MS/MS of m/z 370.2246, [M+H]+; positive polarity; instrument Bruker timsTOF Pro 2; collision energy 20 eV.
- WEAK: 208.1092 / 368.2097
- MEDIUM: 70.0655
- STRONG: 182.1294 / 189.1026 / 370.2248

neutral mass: 369.2165
precursor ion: C20H28N5O2+
fragments: 189.1026 C11H13N2O+, 182.1294 C9H16N3O+, 70.0655 C4H8N+
diagnostic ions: 70.0655 = pyrrolinium (proline/pyrrolidine immonium)
formula: C20H27N5O2
rdbe: 10
groups: aniline nitrogen, urea, benzene ring, pyrrolidine
smiles: CC(C)c1nc(C2CCCN2C(=O)NC2CCN(c3ccccc3)C2)no1
